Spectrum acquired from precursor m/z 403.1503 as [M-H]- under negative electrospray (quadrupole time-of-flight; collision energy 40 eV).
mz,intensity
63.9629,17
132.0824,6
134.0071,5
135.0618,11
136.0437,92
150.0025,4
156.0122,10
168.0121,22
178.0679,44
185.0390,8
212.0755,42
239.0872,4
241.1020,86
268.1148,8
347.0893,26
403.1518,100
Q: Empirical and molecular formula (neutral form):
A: C21H25FN2O3S
Q: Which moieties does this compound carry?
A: amide, sulfonamide, benzene ring, aryl fluoride
Q: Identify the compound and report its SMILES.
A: CC(C)(C)NS(=O)(=O)c1ccccc1CNC(=O)C1CC1c1ccc(F)cc1
